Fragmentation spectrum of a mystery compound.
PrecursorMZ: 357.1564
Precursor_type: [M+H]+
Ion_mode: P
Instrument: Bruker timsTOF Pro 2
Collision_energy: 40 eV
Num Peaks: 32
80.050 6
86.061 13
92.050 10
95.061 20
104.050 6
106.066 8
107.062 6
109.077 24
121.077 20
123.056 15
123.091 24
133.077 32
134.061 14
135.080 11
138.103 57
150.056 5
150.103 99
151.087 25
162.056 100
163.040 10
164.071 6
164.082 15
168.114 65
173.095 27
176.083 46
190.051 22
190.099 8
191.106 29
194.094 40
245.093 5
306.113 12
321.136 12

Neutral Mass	356.1485
Fragments	194.094 C9H12N3O2+, 176.083 C9H10N3O+, 168.114 C8H14N3O+, 162.056 C9H8NO2+, 151.087 C8H11N2O+, 150.103 C8H12N3+, 138.103 C7H12N3+, 133.077 C8H9N2+
Formula	C18H20N4O4
Groups	amide, methoxy, benzene ring, pyrazole
Smiles	COc1ccc2onc(CC(=O)NC3CCOC3c3ccnn3C)c2c1
